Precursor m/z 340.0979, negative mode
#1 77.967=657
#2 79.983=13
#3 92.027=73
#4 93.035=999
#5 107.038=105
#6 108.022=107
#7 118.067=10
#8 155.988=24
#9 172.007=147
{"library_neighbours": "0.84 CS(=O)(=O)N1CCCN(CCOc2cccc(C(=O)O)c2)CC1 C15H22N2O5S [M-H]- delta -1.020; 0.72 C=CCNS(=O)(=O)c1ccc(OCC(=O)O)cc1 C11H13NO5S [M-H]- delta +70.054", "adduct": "[M-H]-", "formula": "C14H19N3O5S", "smiles": "C1CCCC(NC(=O)COc2ccc(S(N)(=O)=O)cc2)C(=O)N1", "name": "N-(2-oxoazepan-3-yl)-2-(4-sulfamoylphenoxy)acetamide", "instrument": "Bruker timsTOF Pro 2", "collision_energy": "60 eV", "ccs": "171.4"}
